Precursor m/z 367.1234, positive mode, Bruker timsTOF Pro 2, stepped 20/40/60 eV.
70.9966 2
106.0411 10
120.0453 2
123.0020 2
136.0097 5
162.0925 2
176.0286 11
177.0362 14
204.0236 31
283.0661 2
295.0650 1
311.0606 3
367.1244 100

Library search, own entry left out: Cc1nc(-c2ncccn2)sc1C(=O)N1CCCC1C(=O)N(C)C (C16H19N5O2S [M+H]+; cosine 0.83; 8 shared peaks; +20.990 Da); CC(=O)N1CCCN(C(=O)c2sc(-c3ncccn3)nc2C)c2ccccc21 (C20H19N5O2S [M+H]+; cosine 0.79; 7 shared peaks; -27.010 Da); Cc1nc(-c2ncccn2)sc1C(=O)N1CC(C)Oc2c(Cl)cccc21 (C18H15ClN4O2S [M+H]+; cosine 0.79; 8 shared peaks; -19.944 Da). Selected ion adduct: [M+H]+. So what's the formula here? C19H18N4O2S. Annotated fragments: 204.0236 C9H6N3OS+; 176.0286 C8H6N3S+; 136.0097 C6H4N2S+. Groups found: amide, benzene ring, thiazole, pyrimidine. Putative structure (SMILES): CCC1CN(C(=O)c2sc(-c3ncccn3)nc2C)c2ccccc2O1.
